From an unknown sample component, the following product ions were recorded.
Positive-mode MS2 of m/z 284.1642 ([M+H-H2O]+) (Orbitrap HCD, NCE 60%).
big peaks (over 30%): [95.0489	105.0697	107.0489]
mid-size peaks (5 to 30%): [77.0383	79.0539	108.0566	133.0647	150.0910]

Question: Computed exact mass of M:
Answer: 301.1678
Question: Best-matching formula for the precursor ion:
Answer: C18H22NO2+
Question: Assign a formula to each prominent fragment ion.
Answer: 107.0489 C7H7O+, 105.0697 C8H9+, 95.0489 C6H7O+
Question: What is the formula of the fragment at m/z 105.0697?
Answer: C8H9+
Question: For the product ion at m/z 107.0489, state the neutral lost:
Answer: C11H15NO
Question: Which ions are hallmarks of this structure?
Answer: 77.0383 = phenyl
Question: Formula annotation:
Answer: C18H23NO3
Question: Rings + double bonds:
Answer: 8
Question: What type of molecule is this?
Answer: Phenylpropanes
Question: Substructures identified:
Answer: phenol; alcohol; secondary amine; benzene ring
Question: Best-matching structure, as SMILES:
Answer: CC(COc1ccccc1)NC(C)C(O)c1ccc(O)cc1
Question: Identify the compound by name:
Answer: isoxsuprine
